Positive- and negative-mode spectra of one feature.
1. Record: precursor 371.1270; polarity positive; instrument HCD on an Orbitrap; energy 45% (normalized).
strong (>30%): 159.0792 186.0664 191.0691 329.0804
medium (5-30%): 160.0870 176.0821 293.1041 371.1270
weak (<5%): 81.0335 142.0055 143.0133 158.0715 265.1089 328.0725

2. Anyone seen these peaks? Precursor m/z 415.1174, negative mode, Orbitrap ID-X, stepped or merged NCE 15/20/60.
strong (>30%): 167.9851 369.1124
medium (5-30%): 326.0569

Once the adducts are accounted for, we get 370.1197 from 371.1270 as [M+H]+; 370.1192 from 415.1174 as [M+HCOO]-.
Chemical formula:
C19H19ClN4O2
Interpreted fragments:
from the [M+HCOO]- precursor, 369.1124 C19H18ClN4O2-, 167.9851 C7H3ClNO2-
Which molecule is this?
N-(3-chloro-4-propoxyphenyl)-5-(1-methyl-1H-pyrazol-4-yl)pyridine-3-carboxamide
In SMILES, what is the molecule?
CCCOc1ccc(NC(=O)c2cncc(-c3cnn(C)c3)c2)cc1Cl
